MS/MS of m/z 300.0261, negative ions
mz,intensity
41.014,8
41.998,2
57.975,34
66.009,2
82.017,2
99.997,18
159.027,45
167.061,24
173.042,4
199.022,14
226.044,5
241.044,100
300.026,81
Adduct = [M-H]-
Candidate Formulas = C12H13FNO3PS (-1.3 ppm), C19H5F2NO (-1.8 ppm), C14H11N3OS2 (-3.2 ppm); 29 CHNOPSFCl formulas within 5 ppm
Formula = C14H11N3OS2
Precursor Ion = C14H10N3OS2-
Diagnostic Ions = 41.998 = cyanate
Smiles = O=C(CSc1ccc2ccccc2c1)Nc1nncs1
Instrument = Orbitrap ID-X
Collision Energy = merged NCE 20/30/60
